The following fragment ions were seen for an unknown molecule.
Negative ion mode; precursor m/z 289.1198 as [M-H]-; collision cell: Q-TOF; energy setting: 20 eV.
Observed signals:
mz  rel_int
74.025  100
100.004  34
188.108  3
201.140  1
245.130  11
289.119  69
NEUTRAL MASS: 290.1267
PRECURSOR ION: C15H17N2O4-
FRAGMENTS: 245.130 C14H17N2O2-; 188.108 C12H14NO-; 100.004 C3H2NO3-; 74.025 C2H4NO2-
NEUTRAL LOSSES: CO2 (carbon dioxide) to 245.130
DIAGNOSTIC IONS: 74.025 = glycinate
FORMULA: C15H18N2O4
RDBE: 8
GROUPS: carboxylic acid; amide; lactam; benzene ring
SMILES: Cc1cc(C)cc(N2CCC(C(=O)NCC(=O)O)C2=O)c1
